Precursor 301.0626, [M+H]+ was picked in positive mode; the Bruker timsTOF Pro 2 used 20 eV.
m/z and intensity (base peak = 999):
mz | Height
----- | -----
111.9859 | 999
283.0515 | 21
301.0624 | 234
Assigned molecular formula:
C13H11F3N2OS
Main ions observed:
111.9859 C4H2NOS+
Assigned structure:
CCN(C(=O)c1cscn1)c1ccc(C(F)(F)F)cc1
Compound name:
N-ethyl-N-[4-(trifluoromethyl)phenyl]-1,3-thiazole-4-carboxamide
